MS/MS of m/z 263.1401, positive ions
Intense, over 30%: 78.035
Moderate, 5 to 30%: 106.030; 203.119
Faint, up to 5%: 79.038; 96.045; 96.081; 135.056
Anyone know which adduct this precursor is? [M+H]+
What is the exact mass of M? 262.1317
Candidate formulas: C12H23O4P (-2.2 ppm), C13H23ClO3 (-2.9 ppm), C14H18N2O3 (+4.1 ppm), C9H18F4N2O2 (+9.1 ppm), C9H16F2N6O (-9.7 ppm); 13 CHNOPSFCl formulas within 10 ppm
So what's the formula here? C14H18N2O3
Substructure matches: ester; amide; methoxy; pyridine; piperidine
What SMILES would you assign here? COC(=O)C1CCN(C(=O)c2ccccn2)CC1C
Instrument: Bruker timsTOF Pro 2
Energy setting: 40 eV
